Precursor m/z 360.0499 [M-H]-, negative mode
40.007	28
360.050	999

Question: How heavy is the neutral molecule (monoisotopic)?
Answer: 361.0573
Question: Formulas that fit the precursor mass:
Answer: C15H20ClNO3S2 (-0.4 ppm), C10H17FNO10P (-0.6 ppm), C12H21ClFNO4S2 (-3.5 ppm), C14H15ClF2N3O2P (+3.7 ppm); 61 CHNOPSFCl formulas within 5 ppm
Question: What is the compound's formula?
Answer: C15H20ClNO3S2
Question: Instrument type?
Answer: Orbitrap ID-X
Question: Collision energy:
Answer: NCE 20
